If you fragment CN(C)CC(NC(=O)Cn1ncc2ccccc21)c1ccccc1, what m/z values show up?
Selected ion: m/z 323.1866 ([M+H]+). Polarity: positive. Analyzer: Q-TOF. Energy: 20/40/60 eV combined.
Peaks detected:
148.1125, 100 C10H14N+
131.0608, 83 C8H7N2+
278.1294, 82 C17H16N3O+
323.1873, 67 C19H23N4O+
133.0888, 56 C9H11N+
103.0546, 42 C8H7+
132.0812, 26 C9H10N+
91.0544, 19 C7H7+
77.0387, 18 C6H5+
158.0716, 16 C9H8N3+
105.0701, 16 C8H9+
Ion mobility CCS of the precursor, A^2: 179.3
